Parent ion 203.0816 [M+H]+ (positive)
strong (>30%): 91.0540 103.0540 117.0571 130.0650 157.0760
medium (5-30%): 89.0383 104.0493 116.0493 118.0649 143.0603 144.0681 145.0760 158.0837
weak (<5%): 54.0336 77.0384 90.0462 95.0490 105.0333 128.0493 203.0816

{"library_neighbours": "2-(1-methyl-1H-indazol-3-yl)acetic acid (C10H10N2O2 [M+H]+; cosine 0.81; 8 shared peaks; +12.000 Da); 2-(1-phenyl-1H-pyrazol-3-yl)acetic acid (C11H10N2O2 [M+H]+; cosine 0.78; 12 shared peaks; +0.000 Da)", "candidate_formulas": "C11H10N2O2 (+0.5 ppm), C8H14ClF3 (+3.5 ppm), C6H13F3N2S (-4.1 ppm), C6H11ClN6 (+4.7 ppm)", "formula": "C11H10N2O2", "smiles": "n1cc(-c2ccccc2)n(CC(=O)O)c1", "instrument": "Orbitrap ID-X", "collision_energy": "60% (normalized)"}
